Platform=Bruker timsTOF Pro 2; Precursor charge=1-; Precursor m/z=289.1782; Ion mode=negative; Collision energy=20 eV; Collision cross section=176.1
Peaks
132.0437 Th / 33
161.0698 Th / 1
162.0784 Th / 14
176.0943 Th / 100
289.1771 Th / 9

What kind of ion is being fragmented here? [M-H]-. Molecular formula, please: C14H22N6O. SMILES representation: CN(C)c1ncnc2c1ncn2CC(=O)NCC(C)(C)C.
